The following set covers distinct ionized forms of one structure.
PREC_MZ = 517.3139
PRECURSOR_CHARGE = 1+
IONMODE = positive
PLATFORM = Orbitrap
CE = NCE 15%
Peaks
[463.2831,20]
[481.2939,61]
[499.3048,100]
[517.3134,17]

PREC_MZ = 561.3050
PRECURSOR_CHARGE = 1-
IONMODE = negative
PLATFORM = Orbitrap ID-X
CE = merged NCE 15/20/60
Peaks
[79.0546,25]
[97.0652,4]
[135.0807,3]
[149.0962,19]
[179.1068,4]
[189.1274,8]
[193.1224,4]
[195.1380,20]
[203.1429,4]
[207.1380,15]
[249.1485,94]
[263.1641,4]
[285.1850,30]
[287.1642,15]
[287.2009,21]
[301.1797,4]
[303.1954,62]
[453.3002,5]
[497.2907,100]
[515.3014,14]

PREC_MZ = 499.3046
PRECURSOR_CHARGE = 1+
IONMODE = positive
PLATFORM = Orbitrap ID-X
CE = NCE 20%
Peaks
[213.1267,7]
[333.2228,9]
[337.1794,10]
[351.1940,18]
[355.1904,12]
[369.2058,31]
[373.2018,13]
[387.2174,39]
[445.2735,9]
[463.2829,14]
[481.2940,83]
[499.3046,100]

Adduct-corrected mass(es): 516.3066 from 517.3139 as [M+H]+, 516.3068 from 561.3050 as [M+HCOO]-, 516.3079 from 499.3046 as [M+H-H2O]+.
1. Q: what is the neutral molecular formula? C30H44O7
2. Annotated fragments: from the [M+H-H2O]+ precursor, 481.2940 C30H41O5+; 463.2829 C30H39O4+; 387.2174 C23H31O5+; 369.2058 C23H29O4+; 351.1940 C23H27O3+
3. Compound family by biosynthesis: Terpenoids; Triterpenoids
4. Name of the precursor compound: Ganoderic acid B
5. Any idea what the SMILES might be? CC(CC(=O)CC(C)C1CC(=O)C2(C)C3=C(C(=O)CC12C)C1(C)CCC(O)C(C)(C)C1CC3O)C(=O)O
6. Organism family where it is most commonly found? Ganodermataceae
